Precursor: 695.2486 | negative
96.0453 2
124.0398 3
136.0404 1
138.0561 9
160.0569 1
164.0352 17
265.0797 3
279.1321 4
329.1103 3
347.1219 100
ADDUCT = [2M-H]-
FORMULA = C18H18F2N2O3
GROUPS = amide, benzene ring, pyridine, aryl fluoride
SMILES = Cc1cc(O)cc(=O)n1CC(=O)NC1CCCc2c(F)cc(F)cc21
INSTRUMENT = Bruker timsTOF Pro 2
COLLISION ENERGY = 60 eV
CCS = 252.7
